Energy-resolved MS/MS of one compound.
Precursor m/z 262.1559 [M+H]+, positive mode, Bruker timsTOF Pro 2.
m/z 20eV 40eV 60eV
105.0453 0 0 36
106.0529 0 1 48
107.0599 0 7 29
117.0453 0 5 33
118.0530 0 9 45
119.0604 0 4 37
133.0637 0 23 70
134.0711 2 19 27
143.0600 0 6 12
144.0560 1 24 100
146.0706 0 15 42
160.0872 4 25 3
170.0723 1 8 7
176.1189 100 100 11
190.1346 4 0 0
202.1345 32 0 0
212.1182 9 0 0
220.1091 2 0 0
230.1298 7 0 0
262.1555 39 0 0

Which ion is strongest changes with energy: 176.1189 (C10H14N3+) at the low end, 144.0560 (C8H6N3+) at the high end.
fragments: 202.1345 C12H16N3+; 176.1189 C10H14N3+; 160.0872 C9H10N3+; 146.0706 C8H8N3+; 144.0560 C8H6N3+; 143.0600 C9H7N2+; 134.0711 C7H8N3+; 119.0604 C7H7N2+
formula: C14H19N3O2
smiles: CCCNc1ccc(C#N)cc1NC(=O)C(C)OC
